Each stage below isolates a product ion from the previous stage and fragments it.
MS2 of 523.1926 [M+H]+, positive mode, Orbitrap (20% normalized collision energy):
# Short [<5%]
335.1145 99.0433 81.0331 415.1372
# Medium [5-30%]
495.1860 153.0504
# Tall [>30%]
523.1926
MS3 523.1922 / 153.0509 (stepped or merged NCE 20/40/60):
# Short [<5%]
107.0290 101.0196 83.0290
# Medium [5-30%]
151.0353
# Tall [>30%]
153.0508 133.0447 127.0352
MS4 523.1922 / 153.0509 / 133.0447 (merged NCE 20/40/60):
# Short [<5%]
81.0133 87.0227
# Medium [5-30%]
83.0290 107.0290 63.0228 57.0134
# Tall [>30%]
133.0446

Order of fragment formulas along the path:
C23H29F2N6O4S+, minus C14H22N6O4S gives C9H7F2+, minus FH gives C9H6F+
{"formula": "C23H28F2N6O4S", "class": "Organoheterocyclic compounds / Triazolopyrimidines", "smiles": "CCCSc1nc(NC2CC2c2ccc(F)c(F)c2)c2nnn(C3CC(OCCO)C(O)C3O)c2n1", "name": "Ticagrelor"}
